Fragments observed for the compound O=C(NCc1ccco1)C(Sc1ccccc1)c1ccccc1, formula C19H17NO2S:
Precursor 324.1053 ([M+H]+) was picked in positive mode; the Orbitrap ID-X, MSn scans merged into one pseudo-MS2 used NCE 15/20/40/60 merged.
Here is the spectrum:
53.0385 (110, C4H5+), 81.0333 (999, C5H5O+), 91.0541 (53, C7H7+), 96.0442 (32, C5H6NO+), 104.0494 (95, C7H6N+), 118.0650 (115, C8H8N+), 119.0728 (257, C8H9N+), 128.0620 (138), 129.0698 (114), 157.0647 (394), 165.0699 (51), 166.0777 (31), 185.0597 (64), 186.0913 (277, C12H12NO+), 197.0420 (48, C13H9S+), 199.0576 (127, C13H11S+), 214.0864 (167, C13H12NO2+), 228.0843 (156, C14H14NS+), 256.0794 (88, C15H14NOS+), 324.1055 (46, C19H18NO2S+)
